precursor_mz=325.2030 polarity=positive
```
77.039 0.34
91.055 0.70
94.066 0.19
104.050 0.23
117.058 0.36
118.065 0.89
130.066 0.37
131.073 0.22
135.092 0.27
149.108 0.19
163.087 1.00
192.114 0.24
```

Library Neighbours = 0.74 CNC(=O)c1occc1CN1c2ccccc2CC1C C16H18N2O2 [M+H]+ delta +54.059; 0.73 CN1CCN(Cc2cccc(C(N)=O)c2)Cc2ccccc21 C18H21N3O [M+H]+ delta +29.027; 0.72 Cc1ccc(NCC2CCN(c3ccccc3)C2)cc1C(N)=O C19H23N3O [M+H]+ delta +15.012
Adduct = [M+H]+
Candidate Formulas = C19H24N4O (+2.2 ppm), C16H34ClO2P (-8.5 ppm), C13H29ClN4O3 (+9.0 ppm), C17H34Cl2O (-9.1 ppm); 24 CHNOPSFCl formulas within 10 ppm
Formula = C19H24N4O
Diagnostic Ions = 77.039 = phenyl
Smiles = Cn1nc2c(c1C(=O)N1CCC(Nc3ccccc3)C1)CCCC2
Instrument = Bruker timsTOF Pro 2
Collision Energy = 60 eV
Ccs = 175.9
